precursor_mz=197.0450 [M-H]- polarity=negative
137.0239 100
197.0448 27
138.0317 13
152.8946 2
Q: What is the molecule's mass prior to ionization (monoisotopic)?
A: 198.0528
Q: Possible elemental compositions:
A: C7H12F2O2S (-1.7 ppm), C9H10O5 (-2.8 ppm), C5H6F4N4 (-2.9 ppm), C10H11FOS (+4.1 ppm)
Q: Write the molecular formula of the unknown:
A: C9H10O5
Q: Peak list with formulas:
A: 138.0317 C7H6O3-, 137.0239 C7H5O3-
Q: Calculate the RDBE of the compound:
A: 5
Q: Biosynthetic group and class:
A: Shikimates and Phenylpropanoids / Phenylpropanoids (C6-C3) / Cinnamic acids and derivatives
Q: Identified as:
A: Vanillylmandelic acid
Q: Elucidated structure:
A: COc1cc(C(O)C(=O)O)ccc1O
Q: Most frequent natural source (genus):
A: Homo
Q: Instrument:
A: Orbitrap ID-X
Q: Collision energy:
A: NCE 20
